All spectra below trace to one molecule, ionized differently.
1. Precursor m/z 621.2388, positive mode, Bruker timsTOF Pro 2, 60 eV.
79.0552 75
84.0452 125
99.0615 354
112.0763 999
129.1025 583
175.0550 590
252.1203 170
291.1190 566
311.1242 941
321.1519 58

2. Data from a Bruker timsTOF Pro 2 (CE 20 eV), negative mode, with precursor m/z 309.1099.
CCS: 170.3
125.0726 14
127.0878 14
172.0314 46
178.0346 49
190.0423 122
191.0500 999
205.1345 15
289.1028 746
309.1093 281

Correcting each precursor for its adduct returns 310.1158 from 621.2388 as [2M+H]+, 310.1172 from 309.1099 as [M-H]-.
Q: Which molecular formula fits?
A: C12H20F2N2O3S
Q: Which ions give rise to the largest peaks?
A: from the [2M+H]+ precursor, 129.1025 C6H13N2O+, 112.0763 C6H10NO+, 99.0615 C6H8F+, 84.0452 C4H6NO+
Q: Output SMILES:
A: CCN1CC(NS(=O)(=O)CC2CCCC2(F)F)CC1=O
